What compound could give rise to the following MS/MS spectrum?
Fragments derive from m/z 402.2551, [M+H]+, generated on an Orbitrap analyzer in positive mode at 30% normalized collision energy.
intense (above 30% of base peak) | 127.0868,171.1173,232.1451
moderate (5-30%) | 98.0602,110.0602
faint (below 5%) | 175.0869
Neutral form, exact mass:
401.2467
Parent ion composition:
C26H32N3O+
Assign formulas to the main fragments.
232.1451 C13H18N3O+, 171.1173 C13H15+, 127.0868 C6H11N2O+, 110.0602 C6H8NO+, 98.0602 C5H8NO+
What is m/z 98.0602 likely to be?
C5H8NO+
Name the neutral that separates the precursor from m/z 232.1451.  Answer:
C13H14
Composition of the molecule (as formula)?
C26H31N3O
Note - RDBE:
13
Assigned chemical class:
Organoheterocyclic compounds > Azolidines > Imidazolidines
Which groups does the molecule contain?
lactam, tertiary amine, aniline nitrogen, benzene ring, piperidine
SMILES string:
O=C1NCN(c2ccccc2)C12CCN(C1CCC3CCCc4cccc1c43)CC2
